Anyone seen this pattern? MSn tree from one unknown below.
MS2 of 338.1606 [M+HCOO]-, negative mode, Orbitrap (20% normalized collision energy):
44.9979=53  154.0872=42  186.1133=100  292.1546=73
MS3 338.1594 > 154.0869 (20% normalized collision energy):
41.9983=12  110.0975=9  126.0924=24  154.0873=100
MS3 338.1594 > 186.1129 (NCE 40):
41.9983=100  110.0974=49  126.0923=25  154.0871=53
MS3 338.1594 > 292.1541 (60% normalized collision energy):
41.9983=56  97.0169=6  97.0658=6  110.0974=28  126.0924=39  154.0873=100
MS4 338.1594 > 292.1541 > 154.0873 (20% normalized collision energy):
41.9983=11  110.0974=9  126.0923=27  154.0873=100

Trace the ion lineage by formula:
C17H24NO6- -(C9H12O4)-> C8H12NO2-
C17H24NO6- -(C8H8O3)-> C9H16NO3-
C17H24NO6- -(CH2O2)-> C16H22NO4- -(C8H10O2)-> C8H12NO2-
Question: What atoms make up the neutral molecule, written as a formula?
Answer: C16H23NO4
Question: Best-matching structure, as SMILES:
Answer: CCCCCC(=O)NC(Cc1ccc(O)cc1)C(=O)OC
Question: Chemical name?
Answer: Defensamide
